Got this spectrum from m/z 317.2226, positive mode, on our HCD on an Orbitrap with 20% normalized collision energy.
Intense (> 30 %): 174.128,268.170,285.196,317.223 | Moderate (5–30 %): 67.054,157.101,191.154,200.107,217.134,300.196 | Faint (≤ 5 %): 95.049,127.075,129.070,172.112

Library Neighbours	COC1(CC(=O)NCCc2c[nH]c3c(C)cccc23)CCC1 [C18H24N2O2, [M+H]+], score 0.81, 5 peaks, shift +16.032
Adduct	[M+H]+
Candidate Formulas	C19H28N2O2 (+0.8 ppm), C17H33O3P (-4.5 ppm), C14H28F4N2O (+4.9 ppm); 7 CHNOPSFCl formulas within 5 ppm
Formula	C19H28N2O2
Precursor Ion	C19H29N2O2+
Smiles	C1CN(C(=O)C2CCCC2OC)CCC1(CN)c1ccccc1
